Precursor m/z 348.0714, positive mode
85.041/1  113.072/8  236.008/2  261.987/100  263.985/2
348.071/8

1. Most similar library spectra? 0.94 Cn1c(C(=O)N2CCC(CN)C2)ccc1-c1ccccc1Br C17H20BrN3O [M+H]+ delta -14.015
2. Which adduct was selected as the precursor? [M+H]+
3. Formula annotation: C16H18BrN3O
4. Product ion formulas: 261.987 C12H9BrNO+, 113.072 C5H9N2O+
5. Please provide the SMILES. Cn1c(C(=O)N2CCC(N)C2)ccc1-c1ccc(Br)cc1
6. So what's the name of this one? (3R)-1-[5-(4-bromophenyl)-1-methyl-1H-pyrrole-2-carbonyl]pyrrolidin-3-amine
7. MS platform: Bruker timsTOF Pro 2
8. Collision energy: 20 eV
9. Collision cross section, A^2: 179.8
